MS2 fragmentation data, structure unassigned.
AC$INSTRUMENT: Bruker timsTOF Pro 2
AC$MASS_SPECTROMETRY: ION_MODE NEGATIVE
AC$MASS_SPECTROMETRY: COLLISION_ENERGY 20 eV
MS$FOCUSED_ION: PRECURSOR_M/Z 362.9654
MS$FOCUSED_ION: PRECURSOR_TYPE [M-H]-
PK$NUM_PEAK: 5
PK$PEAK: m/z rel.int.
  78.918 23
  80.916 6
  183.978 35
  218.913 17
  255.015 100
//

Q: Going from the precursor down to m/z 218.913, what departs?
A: C5H8N2O3
Q: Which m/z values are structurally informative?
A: 78.918 = bromide
Q: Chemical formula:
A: C11H13BrN2O5S
Q: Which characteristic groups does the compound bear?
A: carboxylic acid; amide; sulfonamide; benzene ring; aryl bromide
Q: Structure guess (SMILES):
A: CNC(=O)CN(C)S(=O)(=O)c1ccc(C(=O)O)c(Br)c1
